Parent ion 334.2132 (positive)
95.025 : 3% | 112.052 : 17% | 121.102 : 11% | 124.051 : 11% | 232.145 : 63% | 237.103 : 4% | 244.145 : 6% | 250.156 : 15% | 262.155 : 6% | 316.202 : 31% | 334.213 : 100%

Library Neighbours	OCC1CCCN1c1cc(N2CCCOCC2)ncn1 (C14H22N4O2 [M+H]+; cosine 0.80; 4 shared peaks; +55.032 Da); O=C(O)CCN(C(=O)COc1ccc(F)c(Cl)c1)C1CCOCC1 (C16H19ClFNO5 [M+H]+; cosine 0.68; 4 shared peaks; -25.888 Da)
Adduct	[M+H]+
Candidate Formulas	C15H28FN3O4 (-1.4 ppm), C18H27N3O3 (+2.0 ppm), C16H29F2N3S (+2.7 ppm), C11H24FN9O2 (+6.7 ppm), C15H28F5NO (-9.5 ppm); 17 CHNOPSFCl formulas within 10 ppm
Formula	C18H27N3O3
Precursor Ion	C18H28N3O3+
Fragments	316.202 C18H26N3O2+; 250.156 C13H20N3O2+; 232.145 C13H18N3O+; 124.051 C5H6N3O+; 121.102 C9H13+
Groups	amide, alcohol, piperidine, pyrazole
Smiles	O=C(c1ccnn1C1CCOCC1)N1CCC(O)(C2CCC2)CC1
Instrument	Bruker timsTOF Pro 2
Collision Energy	20 eV
Ccs	183.4
